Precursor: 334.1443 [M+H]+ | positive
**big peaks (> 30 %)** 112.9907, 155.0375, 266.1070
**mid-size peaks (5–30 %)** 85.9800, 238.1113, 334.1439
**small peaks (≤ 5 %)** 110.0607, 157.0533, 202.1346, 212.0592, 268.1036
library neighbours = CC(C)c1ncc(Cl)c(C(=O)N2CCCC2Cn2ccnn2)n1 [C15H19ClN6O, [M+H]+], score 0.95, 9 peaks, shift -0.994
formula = C16H20ClN5O
fragments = 266.1070 C13H17ClN3O+; 155.0375 C7H8ClN2+; 112.9907 C4H2ClN2+
smiles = CC(C)c1ncc(Cl)c(C(=O)N2CCCC2Cn2cccn2)n1
instrument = Bruker timsTOF Pro 2
collision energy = stepped 20/40/60 eV
ccs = 180.2
